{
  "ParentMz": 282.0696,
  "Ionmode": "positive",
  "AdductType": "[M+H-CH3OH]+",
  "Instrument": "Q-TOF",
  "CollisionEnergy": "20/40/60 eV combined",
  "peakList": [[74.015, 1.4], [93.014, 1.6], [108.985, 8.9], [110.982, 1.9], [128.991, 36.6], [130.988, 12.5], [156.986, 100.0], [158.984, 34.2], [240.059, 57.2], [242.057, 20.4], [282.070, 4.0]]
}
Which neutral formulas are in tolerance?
C15H17ClFNO3 (+1.4 ppm), C14H20NO3PS (-5.2 ppm), C10H17ClF5NO2 (+5.6 ppm), C8H20ClN7S2 (-7.9 ppm), C12H16F4NO2P (+9.8 ppm); 53 CHNOPSFCl formulas within 10 ppm
Proposed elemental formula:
C15H17ClFNO3
Can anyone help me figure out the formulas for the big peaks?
240.059 C12H12ClFNO+, 156.986 C7H3ClFO+, 128.991 C6H3ClF+
Which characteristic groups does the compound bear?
ester, amide, methoxy, benzene ring, piperidine, aryl fluoride, aryl chloride
Which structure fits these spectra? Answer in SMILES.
COC(=O)CC1CCCCN1C(=O)c1cc(Cl)ccc1F
